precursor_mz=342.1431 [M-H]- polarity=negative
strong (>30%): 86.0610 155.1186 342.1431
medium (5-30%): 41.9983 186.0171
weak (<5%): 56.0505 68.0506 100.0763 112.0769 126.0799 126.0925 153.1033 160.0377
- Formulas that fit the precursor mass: C10H22FN5O7 (+0.1 ppm), C16H20F3N3O2 (-1.1 ppm), C9H20F3N9S (-3.1 ppm), C11H18FN9O3 (-3.8 ppm); 26 CHNOPSFCl formulas within 5 ppm
- What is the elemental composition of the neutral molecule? C16H20F3N3O2
- Structure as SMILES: CC(C)C(=O)N1CCN(C(=O)Nc2ccccc2C(F)(F)F)CC1
- MS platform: Orbitrap ID-X, MSn scans merged into one pseudo-MS2
- Which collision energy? merged NCE 20/30/40/60
